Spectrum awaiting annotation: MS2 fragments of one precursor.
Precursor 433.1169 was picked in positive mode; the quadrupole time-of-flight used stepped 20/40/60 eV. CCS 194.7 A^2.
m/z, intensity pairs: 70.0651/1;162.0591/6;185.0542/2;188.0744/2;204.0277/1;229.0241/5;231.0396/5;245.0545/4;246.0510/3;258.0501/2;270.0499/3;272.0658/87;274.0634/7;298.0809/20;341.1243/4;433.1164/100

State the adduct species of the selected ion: [M+H]+
exact_mass_neutral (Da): 432.1090
Which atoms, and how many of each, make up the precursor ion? C20H22FN4O2S2+
Major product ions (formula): 341.1243 C18H18FN4S+; 298.0809 C16H13FN3S+; 272.0658 C14H11FN3S+; 270.0499 C14H9FN3S+; 231.0396 C12H8FN2S+; 229.0241 C12H6FN2S+; 162.0591 C6H12NO2S+
m/z 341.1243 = C18H18FN4S+
Identify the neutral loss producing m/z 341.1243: C2H4O2S
Formula: C20H21FN4O2S2
Ring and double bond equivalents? 12
Anyone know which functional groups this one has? tertiary amine, aniline nitrogen, benzene ring, piperazine, thiophene, pyrimidine, aryl fluoride
Identify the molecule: 3-{4-[5-(4-fluorophenyl)thieno[2,3-d]pyrimidin-4-yl]piperazin-1-yl}-1lambda6-thiolane-1,1-dione
Any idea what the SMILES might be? O=S1(=O)CCC(N2CCN(c3ncnc4scc(-c5ccc(F)cc5)c34)CC2)C1
